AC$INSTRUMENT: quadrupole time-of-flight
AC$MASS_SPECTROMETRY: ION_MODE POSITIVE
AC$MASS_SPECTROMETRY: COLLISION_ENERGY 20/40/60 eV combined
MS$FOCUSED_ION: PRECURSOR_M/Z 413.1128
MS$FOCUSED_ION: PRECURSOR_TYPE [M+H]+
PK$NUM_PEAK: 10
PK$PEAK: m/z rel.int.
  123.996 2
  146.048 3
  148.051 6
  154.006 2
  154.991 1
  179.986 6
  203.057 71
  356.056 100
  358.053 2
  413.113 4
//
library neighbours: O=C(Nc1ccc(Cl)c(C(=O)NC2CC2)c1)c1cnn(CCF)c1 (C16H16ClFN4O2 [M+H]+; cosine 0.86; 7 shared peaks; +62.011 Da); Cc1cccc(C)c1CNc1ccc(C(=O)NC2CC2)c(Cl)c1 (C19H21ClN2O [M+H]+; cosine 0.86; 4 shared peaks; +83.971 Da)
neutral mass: 412.1051
formula: C19H17ClN6O3
rdbe: 14
smiles: C1CC1NC(=O)c1cc(NC(=O)c2cnn(-c3ccc(=O)[nH]n3)c2C)ccc1Cl
